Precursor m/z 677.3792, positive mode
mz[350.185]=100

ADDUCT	[2M+Na]+
FORMULA	C19H25N3O2
FRAGMENTS	350.185 C19H25N3NaO2+
INSTRUMENT	Bruker timsTOF Pro 2
COLLISION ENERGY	60 eV
CCS	256.4
